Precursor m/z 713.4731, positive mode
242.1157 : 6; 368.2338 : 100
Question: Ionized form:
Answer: [2M+Na]+
Question: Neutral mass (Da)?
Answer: 345.2416
Question: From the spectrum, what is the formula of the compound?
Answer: C20H31N3O2
Question: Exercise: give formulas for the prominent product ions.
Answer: 242.1157 C13H17NNaO2+
Question: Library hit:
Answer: N-(4-hydroxy-3,3-dimethyl-2-phenylbutyl)-octahydropyrrolo[1,2-a]pyrazine-2-carboxamide
Question: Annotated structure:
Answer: CC(C)(CO)C(CNC(=O)N1CCN2CCCC2C1)c1ccccc1
Question: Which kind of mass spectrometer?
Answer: Bruker timsTOF Pro 2
Question: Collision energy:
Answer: 60 eV
Question: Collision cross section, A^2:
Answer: 271.2
